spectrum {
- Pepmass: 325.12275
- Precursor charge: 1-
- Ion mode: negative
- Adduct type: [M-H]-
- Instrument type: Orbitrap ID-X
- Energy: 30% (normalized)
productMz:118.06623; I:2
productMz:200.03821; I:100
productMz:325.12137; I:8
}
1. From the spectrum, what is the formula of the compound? C15H22N2O4S
2. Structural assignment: CC(O)c1ccc(S(=O)(=O)NC(=O)NC2CCCCC2)cc1
3. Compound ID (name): Hydroxyhexamide
